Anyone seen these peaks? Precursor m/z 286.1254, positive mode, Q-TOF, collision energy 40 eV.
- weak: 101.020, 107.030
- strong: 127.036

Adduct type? [M+H]+
Candidate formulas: C7H17F2N7OS (-0.7 ppm), C14H17F2NO3 (+1.7 ppm), C11H22Cl2FN3 (+2.3 ppm), C11H18F3NO4 (-2.3 ppm); 24 CHNOPSFCl formulas within 10 ppm
Formula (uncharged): C14H17F2NO3
Give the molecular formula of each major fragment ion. 127.036 C7H5F2+
What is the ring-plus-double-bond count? 6
Structure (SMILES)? COC(=O)C1CN(Cc2cccc(F)c2F)CC(C)O1
